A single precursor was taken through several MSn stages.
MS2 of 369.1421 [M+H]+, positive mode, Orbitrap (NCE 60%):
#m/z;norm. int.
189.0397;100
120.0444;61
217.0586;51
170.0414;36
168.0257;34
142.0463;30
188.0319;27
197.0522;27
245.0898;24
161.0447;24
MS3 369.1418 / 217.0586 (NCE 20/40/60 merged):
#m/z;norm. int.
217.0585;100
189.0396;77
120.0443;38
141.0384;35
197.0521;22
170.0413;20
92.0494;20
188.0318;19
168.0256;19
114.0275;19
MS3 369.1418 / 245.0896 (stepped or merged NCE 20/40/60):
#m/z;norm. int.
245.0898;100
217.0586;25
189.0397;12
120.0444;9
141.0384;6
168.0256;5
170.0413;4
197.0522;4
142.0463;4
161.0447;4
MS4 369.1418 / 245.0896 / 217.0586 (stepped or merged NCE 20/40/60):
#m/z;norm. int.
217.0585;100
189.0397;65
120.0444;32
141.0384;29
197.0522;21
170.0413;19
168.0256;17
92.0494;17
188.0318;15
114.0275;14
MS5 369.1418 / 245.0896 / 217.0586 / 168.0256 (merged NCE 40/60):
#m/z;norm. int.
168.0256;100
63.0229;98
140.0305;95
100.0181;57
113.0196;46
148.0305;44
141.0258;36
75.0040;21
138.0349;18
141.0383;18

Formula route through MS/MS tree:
C18H20F3N2O3+, minus C9H12O2 gives C9H8F3N2O+
C18H20F3N2O3+, minus C7H8O2 gives C11H12F3N2O+, minus C2H4 gives C9H8F3N2O+, minus CH4FN gives C8H4F2NO+
Q: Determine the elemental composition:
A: C18H19F3N2O3
Q: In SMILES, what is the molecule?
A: FC(F)(F)c1cc(C2CC2)nn(CCCOc2ccc(OC)cc2)c1=O
